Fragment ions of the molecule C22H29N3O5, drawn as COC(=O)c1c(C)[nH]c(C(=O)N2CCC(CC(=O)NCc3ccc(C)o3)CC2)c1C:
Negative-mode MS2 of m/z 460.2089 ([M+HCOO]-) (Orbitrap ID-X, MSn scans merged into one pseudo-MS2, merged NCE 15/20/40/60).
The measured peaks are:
110.061 5 C6H8NO-
141.103 6 C7H13N2O-
152.071 7 C8H10NO2-
195.077 13 C9H11N2O3-
221.092 4 C11H13N2O3-
235.144 10 C13H19N2O2-
303.134 3 C16H19N2O4-
320.161 3 C16H22N3O4-
414.203 100
